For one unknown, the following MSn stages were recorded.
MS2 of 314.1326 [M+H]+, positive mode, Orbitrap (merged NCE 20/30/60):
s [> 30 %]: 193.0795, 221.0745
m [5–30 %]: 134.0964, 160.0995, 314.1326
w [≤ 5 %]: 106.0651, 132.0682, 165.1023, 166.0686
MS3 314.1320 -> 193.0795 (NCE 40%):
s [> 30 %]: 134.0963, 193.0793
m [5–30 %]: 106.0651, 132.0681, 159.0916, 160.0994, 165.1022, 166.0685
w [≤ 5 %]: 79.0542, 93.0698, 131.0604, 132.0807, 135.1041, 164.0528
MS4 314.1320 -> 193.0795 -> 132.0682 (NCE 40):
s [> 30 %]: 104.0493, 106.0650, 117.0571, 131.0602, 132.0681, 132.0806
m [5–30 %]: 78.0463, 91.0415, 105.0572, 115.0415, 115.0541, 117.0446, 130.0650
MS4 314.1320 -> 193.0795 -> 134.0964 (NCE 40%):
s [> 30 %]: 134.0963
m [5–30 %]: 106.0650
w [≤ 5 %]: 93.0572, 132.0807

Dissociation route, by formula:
C17H20N3OS+ -(C7H7NO)-> C10H13N2S+ -(C2H5S)-> C8H8N2+
C17H20N3OS+ -(C7H7NO)-> C10H13N2S+ -(CHNS)-> C9H12N+
Elemental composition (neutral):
C17H19N3OS
Annotated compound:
2-[(4-methyl-5,6,7,8-tetrahydroquinazolin-2-yl)sulfanyl]-N-phenylacetamide
Top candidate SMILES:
Cc1nc(SCC(=O)Nc2ccccc2)nc2c1CCCC2
